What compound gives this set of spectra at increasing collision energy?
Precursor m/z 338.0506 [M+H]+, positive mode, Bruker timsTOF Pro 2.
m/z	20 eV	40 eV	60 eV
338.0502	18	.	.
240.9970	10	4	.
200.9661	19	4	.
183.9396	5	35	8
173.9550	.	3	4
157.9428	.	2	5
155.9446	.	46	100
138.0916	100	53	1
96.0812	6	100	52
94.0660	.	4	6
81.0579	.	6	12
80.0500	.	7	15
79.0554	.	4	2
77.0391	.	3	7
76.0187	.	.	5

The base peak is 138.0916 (C8H12NO+) when the collision energy is low and 155.9446 (C5H3BrN+) when it is high.
{"fragments": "200.9661 C6H6BrN2O+, 183.9396 C6H3BrNO+, 155.9446 C5H3BrN+, 138.0916 C8H12NO+, 96.0812 C6H10N+, 80.0500 C5H6N+", "formula": "C14H16BrN3O2", "smiles": "o1nc(C)c(C(C)(C)NC(=O)c2ccc(Br)cn2)c1C"}
